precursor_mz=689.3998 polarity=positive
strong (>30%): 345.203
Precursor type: [2M+H]+
What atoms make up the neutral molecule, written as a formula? C17H24N6O2
Instrument: Bruker timsTOF Pro 2
Energy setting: 20 eV
CCS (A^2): 254.7
